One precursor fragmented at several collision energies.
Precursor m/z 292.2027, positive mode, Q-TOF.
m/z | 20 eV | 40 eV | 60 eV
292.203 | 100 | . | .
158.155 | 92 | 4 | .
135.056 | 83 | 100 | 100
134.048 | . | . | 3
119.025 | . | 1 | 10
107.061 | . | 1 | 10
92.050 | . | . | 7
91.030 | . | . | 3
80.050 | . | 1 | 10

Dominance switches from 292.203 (C16H26N3O2+) to 135.056 (C7H7N2O+) across the collision energy range.
Question: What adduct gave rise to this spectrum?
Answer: [M+H]+
Question: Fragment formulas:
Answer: 158.155 C9H20NO+; 135.056 C7H7N2O+; 119.025 C6H3N2O+
Question: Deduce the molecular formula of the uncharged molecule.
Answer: C16H25N3O2
Question: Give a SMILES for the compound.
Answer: CCCN(CC1CCCCO1)C(=O)Nc1cncc(C)c1
